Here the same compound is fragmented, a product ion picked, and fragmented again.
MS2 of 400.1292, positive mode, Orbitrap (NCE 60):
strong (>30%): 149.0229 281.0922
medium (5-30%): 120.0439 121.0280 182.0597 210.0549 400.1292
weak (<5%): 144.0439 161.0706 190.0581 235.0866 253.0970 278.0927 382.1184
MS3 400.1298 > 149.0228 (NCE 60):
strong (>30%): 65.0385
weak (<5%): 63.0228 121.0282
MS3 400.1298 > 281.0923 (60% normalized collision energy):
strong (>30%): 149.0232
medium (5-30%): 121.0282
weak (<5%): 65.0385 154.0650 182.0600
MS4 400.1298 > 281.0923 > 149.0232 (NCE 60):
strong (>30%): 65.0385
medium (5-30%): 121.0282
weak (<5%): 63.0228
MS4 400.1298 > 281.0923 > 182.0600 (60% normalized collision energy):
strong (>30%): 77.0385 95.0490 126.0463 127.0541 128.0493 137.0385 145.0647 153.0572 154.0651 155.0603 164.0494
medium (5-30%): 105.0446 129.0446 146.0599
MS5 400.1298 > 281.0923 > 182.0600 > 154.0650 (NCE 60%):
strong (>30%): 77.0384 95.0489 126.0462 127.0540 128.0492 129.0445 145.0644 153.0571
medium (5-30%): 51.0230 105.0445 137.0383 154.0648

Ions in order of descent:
C23H18N3O4+ -(C15H13N3O)-> C8H5O3+
adduct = [M+H]+
formula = C23H17N3O4
smiles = Cc1nc2ccccc2c(=O)n1-c1cccc(NC(=O)c2ccc3c(c2)OCO3)c1
